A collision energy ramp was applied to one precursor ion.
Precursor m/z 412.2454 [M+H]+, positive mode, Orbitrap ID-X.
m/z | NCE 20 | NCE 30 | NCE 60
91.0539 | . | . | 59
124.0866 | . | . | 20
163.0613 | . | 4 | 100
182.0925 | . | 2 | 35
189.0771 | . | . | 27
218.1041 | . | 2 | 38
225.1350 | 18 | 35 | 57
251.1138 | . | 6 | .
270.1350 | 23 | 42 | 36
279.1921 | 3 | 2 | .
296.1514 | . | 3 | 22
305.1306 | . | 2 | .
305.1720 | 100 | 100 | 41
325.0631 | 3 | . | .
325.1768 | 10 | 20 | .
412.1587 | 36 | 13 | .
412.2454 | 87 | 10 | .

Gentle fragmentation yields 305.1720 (C14H21N6O2+) as the main ion, while stronger fragmentation makes 163.0613 (C7H7N4O+) the main ion.
Question: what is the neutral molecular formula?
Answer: C21H29N7O2
Question: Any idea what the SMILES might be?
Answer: CC(C)NC(=O)CN1CCN(c2ncc(C(=O)NCc3ccccc3)c(N)n2)CC1
Question: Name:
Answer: 4-AMINO-N-BENZYL-2-(4-{[(PROPAN-2-YL)CARBAMOYL]METHYL}PIPERAZIN-1-YL)PYRIMIDINE-5-CARBOXAMIDE
